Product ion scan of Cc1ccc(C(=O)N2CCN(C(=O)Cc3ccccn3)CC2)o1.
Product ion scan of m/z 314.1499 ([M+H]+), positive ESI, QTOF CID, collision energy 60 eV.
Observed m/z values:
large (over 30%): 92.050,109.029
medium (5 to 30%): 65.039
small (up to 5%): 120.045
CCS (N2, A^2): 164.6
